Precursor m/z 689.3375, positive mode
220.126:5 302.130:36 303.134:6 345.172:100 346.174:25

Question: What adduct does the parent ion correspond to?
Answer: [2M+H]+
Question: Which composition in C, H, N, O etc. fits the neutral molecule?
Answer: C18H21FN4O2
Question: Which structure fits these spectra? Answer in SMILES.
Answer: CN1CC(C(=O)N2CCC(c3nc4c(F)cccc4[nH]3)CC2)CC1=O
Question: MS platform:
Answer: Bruker timsTOF Pro 2
Question: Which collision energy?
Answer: 20/40/60 eV combined
Question: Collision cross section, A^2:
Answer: 238.3
